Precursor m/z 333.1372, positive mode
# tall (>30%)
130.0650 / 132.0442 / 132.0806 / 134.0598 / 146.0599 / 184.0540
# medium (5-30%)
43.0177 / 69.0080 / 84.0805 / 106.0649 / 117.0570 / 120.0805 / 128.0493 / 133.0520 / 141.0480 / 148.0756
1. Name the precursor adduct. [M+H]+
2. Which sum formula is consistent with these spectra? C16H20N4O2S
3. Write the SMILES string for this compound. CCCCc1nnc(NC(=O)N2CC(CO)c3ccccc32)s1
4. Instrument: Orbitrap ID-X
5. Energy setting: 60% (normalized)
